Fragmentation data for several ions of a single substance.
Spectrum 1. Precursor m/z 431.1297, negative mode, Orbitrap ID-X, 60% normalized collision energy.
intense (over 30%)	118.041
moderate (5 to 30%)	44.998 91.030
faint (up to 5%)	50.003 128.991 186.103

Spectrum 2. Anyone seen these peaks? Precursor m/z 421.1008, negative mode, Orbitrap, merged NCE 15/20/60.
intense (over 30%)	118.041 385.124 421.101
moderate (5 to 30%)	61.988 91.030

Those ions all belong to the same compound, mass 386.1315 from 431.1297 as [M+HCOO]-; 386.1314 from 421.1008 as [M+Cl]-.
1. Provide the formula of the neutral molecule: C20H20ClFN4O
2. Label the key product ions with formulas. from the [M+HCOO]- precursor, 128.991 C6H3ClF-; 118.041 C6H4N3-; 91.030 C5H3N2-; 50.003 C3N-
3. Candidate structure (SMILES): CC(NC(=O)C1CCN(c2ccc(C#N)cn2)CC1)c1ccc(Cl)c(F)c1
